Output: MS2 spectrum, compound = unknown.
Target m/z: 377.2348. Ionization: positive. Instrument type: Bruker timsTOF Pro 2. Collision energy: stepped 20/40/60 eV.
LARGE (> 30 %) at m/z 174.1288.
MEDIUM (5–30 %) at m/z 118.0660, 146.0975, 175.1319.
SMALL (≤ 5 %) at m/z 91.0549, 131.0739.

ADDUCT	[M+H]+
NEUTRAL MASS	376.2263
DIAGNOSTIC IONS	91.0549 = benzyl/tropylium
FORMULA	C23H28N4O
RDBE	12
SMILES	CC(C(=O)Nc1cccc(C#N)c1)N(C)Cc1ccccc1N1CCCCC1
